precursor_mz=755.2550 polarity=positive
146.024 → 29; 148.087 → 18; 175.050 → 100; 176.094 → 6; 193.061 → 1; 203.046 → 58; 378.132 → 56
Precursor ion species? [2M+H]+. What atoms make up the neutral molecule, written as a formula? C18H15N7O3. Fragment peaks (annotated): 378.132 C18H16N7O3+; 203.046 C10H7N2O3+; 176.094 C8H10N5+; 175.050 C9H7N2O2+; 146.024 C8H4NO2+. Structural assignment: Cc1ccc(NC(=O)Cn2c(=O)[nH]c3ccccc3c2=O)cc1-n1cnnn1. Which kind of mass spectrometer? Bruker timsTOF Pro 2. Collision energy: stepped 20/40/60 eV. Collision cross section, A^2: 251.8.
